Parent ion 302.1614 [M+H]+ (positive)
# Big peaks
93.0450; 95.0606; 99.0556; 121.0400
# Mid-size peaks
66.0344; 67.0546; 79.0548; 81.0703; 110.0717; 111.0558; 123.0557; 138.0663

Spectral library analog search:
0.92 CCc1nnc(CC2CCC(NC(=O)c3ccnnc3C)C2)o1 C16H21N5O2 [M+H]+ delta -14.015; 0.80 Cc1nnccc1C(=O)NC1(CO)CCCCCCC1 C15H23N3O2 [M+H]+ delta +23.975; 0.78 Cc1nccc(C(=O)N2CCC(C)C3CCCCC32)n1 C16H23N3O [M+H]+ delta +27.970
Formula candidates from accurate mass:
C15H19N5O2 (+0.8 ppm), C15H27NOS2 (+2.4 ppm), C12H23ClF3N3 (+2.9 ppm), C14H24ClN3O2 (-5.3 ppm); 23 CHNOPSFCl formulas within 10 ppm
From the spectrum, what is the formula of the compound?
C15H19N5O2
Precursor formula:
C15H20N5O2+
Annotated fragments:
138.0663 C6H8N3O+; 123.0557 C6H7N2O+; 121.0400 C6H5N2O+; 111.0558 C5H7N2O+; 99.0556 C4H7N2O+; 95.0606 C5H7N2+; 93.0450 C5H5N2+; 66.0344 C4H4N+
Determine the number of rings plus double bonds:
9
Best-matching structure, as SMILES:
o1c(C)nnc1CC1CCC(NC(=O)c2ccnnc2C)C1
Instrument:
Bruker timsTOF Pro 2
CE:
60 eV
CCS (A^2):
171.5
